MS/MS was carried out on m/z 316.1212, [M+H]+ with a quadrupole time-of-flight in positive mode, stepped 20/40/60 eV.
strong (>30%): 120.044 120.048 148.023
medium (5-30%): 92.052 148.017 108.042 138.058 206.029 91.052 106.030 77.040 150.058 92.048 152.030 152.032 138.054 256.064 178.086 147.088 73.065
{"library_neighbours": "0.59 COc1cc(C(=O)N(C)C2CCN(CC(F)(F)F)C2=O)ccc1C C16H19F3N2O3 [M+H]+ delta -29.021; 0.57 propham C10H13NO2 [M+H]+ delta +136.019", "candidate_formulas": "C14H21NO5S (-0.4 ppm), C7H16ClF2N9O (+1.5 ppm), C13H19FN3O3P (-2.8 ppm), C11H19F2NO7 (+3.1 ppm), C11H23Cl2N3O3 (+7.2 ppm); 43 CHNOPSFCl formulas within 10 ppm", "formula": "C14H21NO5S", "fragments": "256.064 C11H14NO4S+, 138.054 C7H8NO2+, 120.044 C7H6NO+, 108.042 C6H6NO+, 106.030 C6H4NO+, 92.048 C6H6N+, 91.052 C7H7+, 77.040 C6H5+", "rdbe": "5", "smiles": "O(CCC)C(=O)c1ccc(NS(=O)(=O)CC(C)OC)cc1"}
